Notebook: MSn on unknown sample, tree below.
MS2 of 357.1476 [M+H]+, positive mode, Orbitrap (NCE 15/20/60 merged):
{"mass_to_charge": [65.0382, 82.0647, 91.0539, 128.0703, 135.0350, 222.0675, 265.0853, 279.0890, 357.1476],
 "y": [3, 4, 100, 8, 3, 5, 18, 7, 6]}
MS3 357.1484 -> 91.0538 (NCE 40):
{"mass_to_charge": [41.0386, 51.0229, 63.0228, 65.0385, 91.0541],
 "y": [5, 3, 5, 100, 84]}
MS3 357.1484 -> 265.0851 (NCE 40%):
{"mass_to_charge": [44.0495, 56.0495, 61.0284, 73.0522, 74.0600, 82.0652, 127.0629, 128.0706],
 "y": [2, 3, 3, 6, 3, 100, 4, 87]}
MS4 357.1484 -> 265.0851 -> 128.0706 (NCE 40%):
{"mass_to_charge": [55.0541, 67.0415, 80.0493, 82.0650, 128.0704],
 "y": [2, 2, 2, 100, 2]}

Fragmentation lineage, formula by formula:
C16H25N2O5S+ -(C9H18N2O5S)-> C7H7+
C16H25N2O5S+ -(C7H8)-> C9H17N2O5S+ -(C3H7NO3S)-> C6H10NO2+
FORMULA: C16H24N2O5S
SMILES: COCCN(Cc1ccccc1)S(=O)(=O)N1CCC(C(=O)O)CC1
